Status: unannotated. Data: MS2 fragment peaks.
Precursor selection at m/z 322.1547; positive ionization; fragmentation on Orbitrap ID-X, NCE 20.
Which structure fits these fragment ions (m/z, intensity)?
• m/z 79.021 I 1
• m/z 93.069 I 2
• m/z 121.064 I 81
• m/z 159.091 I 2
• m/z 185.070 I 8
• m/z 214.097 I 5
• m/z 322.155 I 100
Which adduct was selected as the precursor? [M+H]+. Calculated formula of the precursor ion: C19H20N3O2+. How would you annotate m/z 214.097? C12H12N3O+. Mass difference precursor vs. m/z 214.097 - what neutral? C7H8O. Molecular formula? C19H19N3O2. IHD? 12. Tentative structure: c1cccc(OC)c1CNC(=O)c1cc(C)nn1-c1ccccc1.
